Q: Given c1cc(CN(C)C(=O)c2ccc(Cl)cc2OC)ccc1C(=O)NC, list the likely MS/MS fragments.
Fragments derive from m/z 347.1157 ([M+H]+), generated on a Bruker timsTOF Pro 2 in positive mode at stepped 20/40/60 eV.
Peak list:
- 77.0390, 4 [C6H5+]
- 90.0464, 4 [C7H6+]
- 91.0551, 4 [C7H7+]
- 107.0494, 4 [C7H7O+]
- 111.0000, 5 [C6H4Cl+]
- 118.0424, 3
- 119.0735, 3 [C8H9N+]
- 120.0814, 100 [C8H10N+]
- 125.9877, 5 [C6H3ClO+]
- 148.0765, 42 [C9H10NO+]
- 169.0061, 87 [C8H6ClO2+]
- 182.0371, 4 [C9H9ClNO+]
- 290.0943, 2 [C16H17ClNO2+]
- 316.0737, 5 [C17H15ClNO3+]
- 347.1168, 54 [C18H20ClN2O3+]
CCS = 185.1
